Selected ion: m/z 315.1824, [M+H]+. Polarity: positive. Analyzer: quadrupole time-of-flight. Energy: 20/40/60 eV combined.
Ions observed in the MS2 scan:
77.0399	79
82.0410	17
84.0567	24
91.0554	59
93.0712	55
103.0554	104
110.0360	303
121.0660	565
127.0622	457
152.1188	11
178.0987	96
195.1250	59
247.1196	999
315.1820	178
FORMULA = C17H22N4O2
SMILES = CC(NC(=O)Nc1cnn(C(C)C2CC2)c1)c1cccc(O)c1
